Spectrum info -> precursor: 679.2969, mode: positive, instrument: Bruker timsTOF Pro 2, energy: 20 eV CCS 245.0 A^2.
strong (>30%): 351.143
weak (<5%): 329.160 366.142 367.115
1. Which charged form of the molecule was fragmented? [2M+Na]+
2. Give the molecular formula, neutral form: C17H20N4O3
3. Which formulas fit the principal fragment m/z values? 351.143 C17H20N4NaO3+
